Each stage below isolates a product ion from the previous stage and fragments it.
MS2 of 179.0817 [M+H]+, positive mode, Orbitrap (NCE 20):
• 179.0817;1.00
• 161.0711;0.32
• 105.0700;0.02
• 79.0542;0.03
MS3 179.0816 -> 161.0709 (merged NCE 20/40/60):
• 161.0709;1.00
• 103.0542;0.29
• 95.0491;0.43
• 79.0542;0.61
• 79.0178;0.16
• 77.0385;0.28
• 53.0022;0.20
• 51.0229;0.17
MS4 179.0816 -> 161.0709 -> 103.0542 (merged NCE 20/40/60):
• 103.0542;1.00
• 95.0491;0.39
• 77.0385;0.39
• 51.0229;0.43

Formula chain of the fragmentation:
C9H11N2O2+ -(H2O)-> C9H9N2O+ -(CH2N2O)-> C8H7+
MolecularFormula:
C9H10N2O2
Deduced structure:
O=C(O)c1cc2n(n1)CC1(CC1)C2
